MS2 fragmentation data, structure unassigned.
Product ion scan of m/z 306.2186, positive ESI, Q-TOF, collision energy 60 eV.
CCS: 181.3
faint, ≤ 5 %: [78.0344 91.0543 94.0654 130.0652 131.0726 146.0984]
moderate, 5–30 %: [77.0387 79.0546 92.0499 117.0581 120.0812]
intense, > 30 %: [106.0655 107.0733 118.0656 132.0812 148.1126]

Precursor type [M+H]+; M(neutral) = 306.2186 - 1.0073 = 305.2113 Da.
Filtering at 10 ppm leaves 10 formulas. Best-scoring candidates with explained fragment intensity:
C10H27N9S +1.0 ppm, 21%
C17H27N3O2 +3.3 ppm, 99%
C12H25F2N7 -8.6 ppm, 21%
C22H27N -9.9 ppm, 99%
Both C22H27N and C17H27N3O2 rationalize the MS/MS pattern to the same extent, and the correct formula is C17H27N3O2 (+3.3 ppm, RDBE 6).
Proposed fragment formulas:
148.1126 C10H14N+, loss of C7H14N2O2
132.0812 C9H10N+, loss of C8H18N2O2
120.0812 C8H10N+, loss of C9H18N2O2
118.0656 C8H8N+, loss of C9H20N2O2
117.0581 C8H7N+, loss of C9H21N2O2
107.0733 C7H9N+, loss of C10H19N2O2
106.0655 C7H8N+, loss of C10H20N2O2
92.0499 C6H6N+, loss of C11H22N2O2
77.0387 C6H5+, loss of C11H23N3O2
Here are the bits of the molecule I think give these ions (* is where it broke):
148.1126 *C(c1ncccc1C)C(C)C
107.0733 *C(*)c1ncccc1C
106.0655 *C(*)c1ncccc1C
92.0499 *c1ncccc1C
Compound: Cc1cccnc1C(NCC(=O)NC1CCOCC1)C(C)C; Formula: C17H27N3O2
